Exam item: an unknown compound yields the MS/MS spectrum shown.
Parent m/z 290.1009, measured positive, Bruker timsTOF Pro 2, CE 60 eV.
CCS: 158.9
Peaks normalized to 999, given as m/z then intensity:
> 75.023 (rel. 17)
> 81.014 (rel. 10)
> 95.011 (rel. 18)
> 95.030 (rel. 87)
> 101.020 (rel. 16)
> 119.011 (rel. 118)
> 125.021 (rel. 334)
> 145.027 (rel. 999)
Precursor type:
[M+H]+
Which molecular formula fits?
C13H14F3NO3
Can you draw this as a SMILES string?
N1(Cc2cc(F)c(F)c(F)c2)CC(O)CC1C(=O)OC
